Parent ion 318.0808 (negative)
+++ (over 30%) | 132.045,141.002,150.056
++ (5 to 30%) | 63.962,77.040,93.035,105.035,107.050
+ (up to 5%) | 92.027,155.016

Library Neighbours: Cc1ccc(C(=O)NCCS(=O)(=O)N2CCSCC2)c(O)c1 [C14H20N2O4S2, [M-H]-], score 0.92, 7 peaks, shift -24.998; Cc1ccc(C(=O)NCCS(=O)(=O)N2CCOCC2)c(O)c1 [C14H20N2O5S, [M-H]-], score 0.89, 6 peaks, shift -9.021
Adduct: [M-H]-
Neutral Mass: 319.0878
Formula: C16H17NO4S
Groups: amide; sulfone; phenol; benzene ring
Smiles: Cc1ccc(C(=O)NCCS(=O)(=O)c2ccccc2)c(O)c1
Instrument: Bruker timsTOF Pro 2
Collision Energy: 40 eV
Ccs: 165.6
